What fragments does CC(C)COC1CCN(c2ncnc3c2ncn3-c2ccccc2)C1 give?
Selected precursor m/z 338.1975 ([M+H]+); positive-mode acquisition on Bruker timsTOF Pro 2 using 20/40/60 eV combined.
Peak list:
abundant [> 30 %] at m/z 264.1254 [C15H14N5+]	338.1980 [C19H24N5O+].
less abundant [5–30 %] at m/z 141.0450	168.0560	195.0673 [C11H7N4+]	197.0824 [C11H9N4+]	237.1062	247.0981 [C15H11N4+]	248.0942 [C14H10N5+]	249.1006.
low abundance [≤ 5 %] at m/z 116.0498	262.1090 [C15H12N5+].
